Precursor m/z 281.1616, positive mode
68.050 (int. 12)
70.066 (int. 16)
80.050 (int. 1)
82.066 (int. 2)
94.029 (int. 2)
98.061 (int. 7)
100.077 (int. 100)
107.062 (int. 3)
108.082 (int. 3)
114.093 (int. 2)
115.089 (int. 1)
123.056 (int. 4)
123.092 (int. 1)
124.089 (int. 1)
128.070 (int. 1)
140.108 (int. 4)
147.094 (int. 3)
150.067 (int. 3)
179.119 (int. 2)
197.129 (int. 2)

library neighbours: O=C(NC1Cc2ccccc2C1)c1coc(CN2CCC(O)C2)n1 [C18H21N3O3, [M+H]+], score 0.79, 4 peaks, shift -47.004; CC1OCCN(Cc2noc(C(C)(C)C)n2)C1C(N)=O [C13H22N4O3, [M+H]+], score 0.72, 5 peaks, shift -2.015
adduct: [M+H]+
formula: C13H20N4O3
fragments: 100.077 C5H10NO+, 70.066 C4H8N+, 68.050 C4H6N+
smiles: COC1CC(c2nc(C)no2)N(C(=O)CNC2CC2)C1
instrument: Bruker timsTOF Pro 2
collision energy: 40 eV
ccs: 169.0
